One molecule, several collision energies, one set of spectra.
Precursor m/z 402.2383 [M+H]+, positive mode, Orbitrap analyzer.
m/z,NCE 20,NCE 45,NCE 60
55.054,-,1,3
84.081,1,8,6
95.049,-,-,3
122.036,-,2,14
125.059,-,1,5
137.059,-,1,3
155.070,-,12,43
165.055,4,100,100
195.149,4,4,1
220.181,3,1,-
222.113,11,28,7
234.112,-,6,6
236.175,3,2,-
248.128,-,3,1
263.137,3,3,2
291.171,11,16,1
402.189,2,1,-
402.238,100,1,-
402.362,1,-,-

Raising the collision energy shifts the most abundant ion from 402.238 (C22H32N3O4+) to 165.055 (C9H9O3+).
- What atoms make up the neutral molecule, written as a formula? C22H31N3O4
- Canonical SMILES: COc1cc(OC)cc(C(=O)N2CCCN(C3CCN(CC4CC4)C3=O)CC2)c1
- What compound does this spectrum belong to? 1-(CYCLOPROPYLMETHYL)-3-[4-(3,5-DIMETHOXYBENZOYL)-1,4-DIAZEPAN-1-YL]PYRROLIDIN-2-ONE
